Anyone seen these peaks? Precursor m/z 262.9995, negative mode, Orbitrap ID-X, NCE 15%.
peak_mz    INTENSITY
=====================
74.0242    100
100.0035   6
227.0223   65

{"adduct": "[M+Cl]-", "precursor_ion": "C9H9Cl2N2O3-", "fragments": "227.0223 C9H8ClN2O3-, 100.0035 C3H2NO3-, 74.0242 C2H4NO2-", "neutral_losses": "ClH (hydrogen chloride) to 227.0223", "formula": "C9H9ClN2O3", "smiles": "O=C(O)CNC(=O)Nc1cccc(Cl)c1"}
